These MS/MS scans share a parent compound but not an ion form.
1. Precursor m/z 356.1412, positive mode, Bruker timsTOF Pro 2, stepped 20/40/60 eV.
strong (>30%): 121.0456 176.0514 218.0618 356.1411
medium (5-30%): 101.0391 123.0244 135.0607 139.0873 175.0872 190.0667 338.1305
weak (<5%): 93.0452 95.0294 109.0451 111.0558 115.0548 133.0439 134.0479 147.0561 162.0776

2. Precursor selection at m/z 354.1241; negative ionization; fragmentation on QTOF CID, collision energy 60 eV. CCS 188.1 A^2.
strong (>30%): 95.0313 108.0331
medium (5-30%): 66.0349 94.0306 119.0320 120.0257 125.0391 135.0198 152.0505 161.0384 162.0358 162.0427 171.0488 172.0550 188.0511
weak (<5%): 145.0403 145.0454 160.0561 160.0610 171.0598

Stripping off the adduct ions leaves 355.1339 from 356.1412 as [M+H]+; 355.1314 from 354.1241 as [M-H]-.
Question: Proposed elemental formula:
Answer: C19H18FN3O3
Question: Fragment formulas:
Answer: from the [M-H]- precursor, 172.0550 C11H7FN-; 160.0610 C9H8N2O-; 66.0349 C4H4N-
Question: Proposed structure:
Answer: CCn1cc(NC(=O)CCc2ncc(-c3ccc(F)cc3)o2)ccc1=O
